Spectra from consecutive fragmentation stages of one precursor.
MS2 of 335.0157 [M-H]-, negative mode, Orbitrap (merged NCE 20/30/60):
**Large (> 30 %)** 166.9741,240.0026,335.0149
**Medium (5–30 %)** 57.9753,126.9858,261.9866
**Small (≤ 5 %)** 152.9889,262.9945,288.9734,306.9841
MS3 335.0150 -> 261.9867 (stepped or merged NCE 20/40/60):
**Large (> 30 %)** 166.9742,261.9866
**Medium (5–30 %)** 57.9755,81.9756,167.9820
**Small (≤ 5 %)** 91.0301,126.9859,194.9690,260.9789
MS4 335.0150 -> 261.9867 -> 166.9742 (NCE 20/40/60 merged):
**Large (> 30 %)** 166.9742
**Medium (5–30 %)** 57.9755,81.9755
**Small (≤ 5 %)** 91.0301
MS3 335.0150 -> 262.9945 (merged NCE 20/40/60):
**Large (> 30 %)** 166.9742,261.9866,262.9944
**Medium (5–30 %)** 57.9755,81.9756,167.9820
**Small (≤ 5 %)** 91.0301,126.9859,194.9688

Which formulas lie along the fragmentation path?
C14H11N2O4S2- -(C3H5O2)-> C11H6N2O2S2- -(C5H3O2)-> C6H3N2S2-
C14H11N2O4S2- -(C3H4O2)-> C11H7N2O2S2-
Question: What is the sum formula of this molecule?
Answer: C14H12N2O4S2
Question: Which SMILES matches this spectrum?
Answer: CCOC(=O)c1sc(NC(=O)c2ccco2)c(SC#N)c1C
